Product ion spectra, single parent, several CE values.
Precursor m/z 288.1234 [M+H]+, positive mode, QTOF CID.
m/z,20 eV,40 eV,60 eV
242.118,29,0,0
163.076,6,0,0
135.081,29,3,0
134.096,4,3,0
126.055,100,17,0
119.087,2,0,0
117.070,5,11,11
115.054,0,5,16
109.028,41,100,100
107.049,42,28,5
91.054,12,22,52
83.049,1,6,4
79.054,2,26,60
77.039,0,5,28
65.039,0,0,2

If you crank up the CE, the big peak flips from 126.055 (C6H8NO2+) to 109.028 (C6H5O2+).
{"fragments": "242.118 C15H16NO2+; 135.081 C9H11O+; 126.055 C6H8NO2+; 117.070 C9H9+; 115.054 C9H7+; 109.028 C6H5O2+; 107.049 C7H7O+; 91.054 C7H7+", "formula": "C16H17NO4", "smiles": "CCC(NC(=O)c1ccc(C)o1)(C(=O)O)c1ccccc1"}
